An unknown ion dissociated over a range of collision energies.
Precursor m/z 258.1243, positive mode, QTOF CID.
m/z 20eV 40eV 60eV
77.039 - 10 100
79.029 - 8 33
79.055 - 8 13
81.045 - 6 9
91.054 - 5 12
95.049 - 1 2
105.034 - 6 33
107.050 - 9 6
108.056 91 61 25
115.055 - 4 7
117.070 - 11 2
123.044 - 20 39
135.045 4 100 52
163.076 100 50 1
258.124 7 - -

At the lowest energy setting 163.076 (C10H11O2+) is the base peak; at the highest, 77.039 (C6H5+) is.
1. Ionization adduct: [M+H]+
2. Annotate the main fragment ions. 163.076 C10H11O2+, 135.045 C8H7O2+, 123.044 C7H7O2+, 117.070 C9H9+, 108.056 C5H6N3+, 105.034 C7H5O+, 91.054 C7H7+, 79.055 C6H7+
3. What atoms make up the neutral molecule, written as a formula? C14H15N3O2
4. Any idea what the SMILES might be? c1cnc(NCc2ccc3c(c2)OCCCO3)nc1
